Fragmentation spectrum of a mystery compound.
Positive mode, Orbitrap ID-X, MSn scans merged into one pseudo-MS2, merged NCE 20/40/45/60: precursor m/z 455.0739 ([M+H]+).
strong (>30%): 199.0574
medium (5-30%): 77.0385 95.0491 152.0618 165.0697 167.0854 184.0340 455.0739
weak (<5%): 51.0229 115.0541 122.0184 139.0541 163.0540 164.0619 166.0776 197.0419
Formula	C24H20Cl2N2OS
Name	Fenticonazole
Smiles	Clc1ccc(C(Cn2ccnc2)OCc2ccc(Sc3ccccc3)cc2)c(Cl)c1
